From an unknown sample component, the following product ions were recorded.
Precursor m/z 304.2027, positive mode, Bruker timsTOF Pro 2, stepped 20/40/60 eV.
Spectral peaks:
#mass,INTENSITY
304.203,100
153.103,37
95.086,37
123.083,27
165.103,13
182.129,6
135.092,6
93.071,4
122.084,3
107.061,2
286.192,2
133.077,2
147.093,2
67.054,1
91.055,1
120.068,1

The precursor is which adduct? [M+H]+
Monoisotopic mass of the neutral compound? 303.1947
Parent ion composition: C17H26N3O2+
What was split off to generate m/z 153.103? C9H13NO
What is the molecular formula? C17H25N3O2
functional_groups: amide; imidazole
Output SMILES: CC(C(=O)NCC1CCOC1c1nccn1C)=C1CCCC1
Structure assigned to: 2-cyclopentylidene-N-{[(2R,3S)-2-(1-methyl-1H-imidazol-2-yl)oxolan-3-yl]methyl}propanamide
